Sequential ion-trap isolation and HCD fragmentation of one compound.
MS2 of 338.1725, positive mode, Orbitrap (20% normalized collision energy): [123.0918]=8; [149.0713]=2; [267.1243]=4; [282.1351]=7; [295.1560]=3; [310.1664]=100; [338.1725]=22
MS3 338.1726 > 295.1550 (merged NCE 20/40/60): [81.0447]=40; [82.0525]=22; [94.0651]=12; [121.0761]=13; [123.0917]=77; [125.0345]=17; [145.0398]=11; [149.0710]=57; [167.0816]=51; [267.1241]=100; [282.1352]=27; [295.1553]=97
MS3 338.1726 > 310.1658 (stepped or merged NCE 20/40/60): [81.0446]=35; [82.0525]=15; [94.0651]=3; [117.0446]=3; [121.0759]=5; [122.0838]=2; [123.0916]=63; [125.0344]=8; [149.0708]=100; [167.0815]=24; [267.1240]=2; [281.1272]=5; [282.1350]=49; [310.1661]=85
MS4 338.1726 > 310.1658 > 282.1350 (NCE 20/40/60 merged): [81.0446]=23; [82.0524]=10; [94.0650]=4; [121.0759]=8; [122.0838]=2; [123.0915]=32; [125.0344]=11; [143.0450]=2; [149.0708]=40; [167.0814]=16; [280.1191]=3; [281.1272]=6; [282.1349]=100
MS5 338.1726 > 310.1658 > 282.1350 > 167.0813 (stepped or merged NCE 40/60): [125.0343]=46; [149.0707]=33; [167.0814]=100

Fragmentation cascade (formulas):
C17H20N7O+ -(N2)-> C17H20N5O+ -(C2H4)-> C15H16N5O+
Adduct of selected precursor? [M+H]+
Formula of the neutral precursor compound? C17H19N7O
Compound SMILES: CCn1nnnc1-c1cccc(NC(=O)c2cnc3n2CCCC3)c1
